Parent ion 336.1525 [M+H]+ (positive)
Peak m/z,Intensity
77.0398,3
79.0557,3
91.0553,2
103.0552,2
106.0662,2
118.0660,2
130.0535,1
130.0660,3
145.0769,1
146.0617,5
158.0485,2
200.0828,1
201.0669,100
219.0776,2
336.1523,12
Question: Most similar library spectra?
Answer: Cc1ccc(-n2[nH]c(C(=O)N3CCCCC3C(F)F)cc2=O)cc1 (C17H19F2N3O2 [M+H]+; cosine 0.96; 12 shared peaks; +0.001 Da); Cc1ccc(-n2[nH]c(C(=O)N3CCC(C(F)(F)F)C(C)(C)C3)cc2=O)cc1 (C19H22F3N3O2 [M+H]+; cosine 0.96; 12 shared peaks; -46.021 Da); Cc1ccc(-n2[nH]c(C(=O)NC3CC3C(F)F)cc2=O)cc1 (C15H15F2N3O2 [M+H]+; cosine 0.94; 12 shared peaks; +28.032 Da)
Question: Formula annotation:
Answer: C17H19F2N3O2
Question: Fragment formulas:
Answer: 201.0669 C11H9N2O2+
Question: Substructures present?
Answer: amide; benzene ring; pyrazole
Question: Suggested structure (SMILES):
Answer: Cc1ccc(-n2[nH]c(C(=O)NC3(C(F)F)CCCC3)cc2=O)cc1
Question: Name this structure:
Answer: N-[1-(difluoromethyl)cyclopentyl]-1-(4-methylphenyl)-5-oxo-2,5-dihydro-1H-pyrazole-3-carboxamide
Question: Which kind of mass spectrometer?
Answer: Bruker timsTOF Pro 2
Question: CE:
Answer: stepped 20/40/60 eV
Question: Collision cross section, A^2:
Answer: 184.0
